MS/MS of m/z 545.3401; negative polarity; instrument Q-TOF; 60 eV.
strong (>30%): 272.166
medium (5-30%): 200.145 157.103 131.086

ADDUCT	[2M-H]-
FORMULA	C17H23NO2
FRAGMENTS	272.166 C17H22NO2-; 200.145 C14H18N-; 131.086 C10H11-
GROUPS	carboxylic acid; tertiary amine; benzene ring; piperidine
SMILES	c1ccc2c(c1)C1(CCC2)CCCN(CCC(=O)O)C1
NAME	3-{3,4-dihydro-2H-spiro[naphthalene-1,3'-piperidin]-1'-yl}propanoic acid
